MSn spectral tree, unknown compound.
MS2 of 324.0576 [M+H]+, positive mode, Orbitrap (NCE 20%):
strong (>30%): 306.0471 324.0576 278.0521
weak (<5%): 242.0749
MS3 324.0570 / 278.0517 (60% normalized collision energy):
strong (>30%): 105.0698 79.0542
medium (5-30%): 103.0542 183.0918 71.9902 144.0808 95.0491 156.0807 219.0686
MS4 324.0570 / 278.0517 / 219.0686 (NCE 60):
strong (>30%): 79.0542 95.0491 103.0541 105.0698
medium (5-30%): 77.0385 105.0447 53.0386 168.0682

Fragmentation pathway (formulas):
C14H15ClN3O2S+, minus CH2O2 gives C13H13ClN3S+, minus CHNS gives C12H12ClN2+
{"formula": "C14H14ClN3O2S", "name": "Pirinixic acid", "smiles": "c1ccc(C)c(C)c1Nc1cc(Cl)nc(SCC(=O)O)n1"}
